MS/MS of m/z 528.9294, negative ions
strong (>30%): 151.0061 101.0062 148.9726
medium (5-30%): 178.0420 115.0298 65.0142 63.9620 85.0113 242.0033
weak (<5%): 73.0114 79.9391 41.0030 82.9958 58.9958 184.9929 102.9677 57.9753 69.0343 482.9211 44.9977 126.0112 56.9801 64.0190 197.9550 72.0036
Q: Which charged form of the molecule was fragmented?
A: [M+HCOO]-
Q: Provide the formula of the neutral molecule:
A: C18H14BrClN2O3S2
Q: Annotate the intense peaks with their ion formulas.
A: 115.0298 C7H3N2-, 101.0062 C4H5OS-, 85.0113 C4H5S-, 73.0114 C3H5S-, 63.9620 O2S-
Q: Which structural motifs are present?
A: sulfone, aniline nitrogen, thioether, benzene ring, aryl chloride, aryl bromide
Q: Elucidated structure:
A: O=C(N=C1SC2CS(=O)(=O)CC2N1c1ccc(Cl)cc1)c1ccc(Br)cc1
Q: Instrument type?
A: Orbitrap ID-X, MSn scans merged into one pseudo-MS2
Q: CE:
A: NCE 15/20/40/60 merged
